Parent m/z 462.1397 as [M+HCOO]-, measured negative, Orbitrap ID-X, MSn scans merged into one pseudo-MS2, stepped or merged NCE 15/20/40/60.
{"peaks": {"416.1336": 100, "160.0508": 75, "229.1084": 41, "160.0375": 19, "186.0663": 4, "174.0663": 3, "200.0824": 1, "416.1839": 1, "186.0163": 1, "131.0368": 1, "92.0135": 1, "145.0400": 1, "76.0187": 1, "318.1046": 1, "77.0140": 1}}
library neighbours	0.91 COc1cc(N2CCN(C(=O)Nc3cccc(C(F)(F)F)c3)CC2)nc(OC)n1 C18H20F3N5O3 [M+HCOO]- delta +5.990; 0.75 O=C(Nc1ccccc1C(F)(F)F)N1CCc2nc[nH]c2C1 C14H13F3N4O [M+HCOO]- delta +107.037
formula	C20H18F3N5O2
fragments	416.1336 C20H17F3N5O2-; 229.1084 C12H13N4O-; 160.0508 C8H6N3O-; 160.0375 C7H5F3N-
neutral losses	CH2O2 (formic acid from the adduct) to 416.1336
smiles	N(C(=O)N1CCN(c2ccc(-c3ccco3)nn2)CC1)c1ccc(C(F)(F)F)cc1
